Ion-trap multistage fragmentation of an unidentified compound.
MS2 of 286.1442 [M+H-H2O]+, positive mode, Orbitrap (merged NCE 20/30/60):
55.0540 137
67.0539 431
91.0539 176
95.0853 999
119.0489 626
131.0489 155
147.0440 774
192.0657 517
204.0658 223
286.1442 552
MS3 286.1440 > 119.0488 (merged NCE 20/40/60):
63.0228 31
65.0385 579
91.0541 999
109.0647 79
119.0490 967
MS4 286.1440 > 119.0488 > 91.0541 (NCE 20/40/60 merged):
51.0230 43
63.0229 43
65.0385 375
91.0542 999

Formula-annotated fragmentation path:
C17H20NO3+ -(C9H13NO2)-> C8H7O+ -(CO)-> C7H7+
Formula	C17H21NO4
Smiles	O=C1OC(C(=O)NCC2(O)CCCCC2)Cc2ccccc21
